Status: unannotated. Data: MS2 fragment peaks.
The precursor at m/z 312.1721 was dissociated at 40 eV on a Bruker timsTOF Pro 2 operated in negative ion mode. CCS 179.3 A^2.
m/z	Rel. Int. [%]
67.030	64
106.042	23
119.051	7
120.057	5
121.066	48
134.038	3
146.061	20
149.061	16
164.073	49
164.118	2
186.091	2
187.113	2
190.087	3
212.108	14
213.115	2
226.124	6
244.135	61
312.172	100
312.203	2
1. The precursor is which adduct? [M-H]-
2. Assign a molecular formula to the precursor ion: C18H22N3O2-
3. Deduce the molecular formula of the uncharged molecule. C18H23N3O2
4. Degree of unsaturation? 9
5. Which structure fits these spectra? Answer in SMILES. CCc1ccc(C(=O)N2CCC(Cn3cccn3)CC2)c(O)c1
